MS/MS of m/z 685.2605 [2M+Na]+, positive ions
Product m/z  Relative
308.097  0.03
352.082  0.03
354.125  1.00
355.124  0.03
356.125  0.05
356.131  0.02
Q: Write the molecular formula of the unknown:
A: C17H21N3O2S
Q: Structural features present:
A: benzene ring; morpholine
Q: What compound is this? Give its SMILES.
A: c1ccc(Cc2nnc(N3CCOC(C4CCCO4)C3)s2)cc1
Q: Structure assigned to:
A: 4-(5-benzyl-1,3,4-thiadiazol-2-yl)-2-(oxolan-2-yl)morpholine
Q: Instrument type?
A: Bruker timsTOF Pro 2
Q: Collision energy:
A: 20/40/60 eV combined
Q: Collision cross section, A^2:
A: 247.4
